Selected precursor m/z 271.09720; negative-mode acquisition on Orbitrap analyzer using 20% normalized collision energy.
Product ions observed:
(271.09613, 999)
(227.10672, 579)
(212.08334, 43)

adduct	[M-H]-
neutral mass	272.1049
formula	C16H16O4
fragments	227.10672 C15H15O2-; 212.08334 C14H12O2-
neutral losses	CO2 (carbon dioxide) to 227.10672
class	Stilbenes
smiles	c1(CCc2cc(OC)cc(O)c2C(=O)O)ccccc1
